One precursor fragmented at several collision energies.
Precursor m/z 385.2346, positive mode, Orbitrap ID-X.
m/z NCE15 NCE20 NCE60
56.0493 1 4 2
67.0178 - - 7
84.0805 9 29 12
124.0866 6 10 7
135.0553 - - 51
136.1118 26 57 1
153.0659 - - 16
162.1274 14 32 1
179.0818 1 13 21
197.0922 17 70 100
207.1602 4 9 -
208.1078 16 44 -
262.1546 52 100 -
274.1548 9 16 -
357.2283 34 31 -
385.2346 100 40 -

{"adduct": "[M+H]+", "formula": "C20H28N6O2", "smiles": "CC1Cc2c(C(=O)N3CCC(n4nnc5c4CCCC5)CC3)n[nH]c2C(C)O1"}
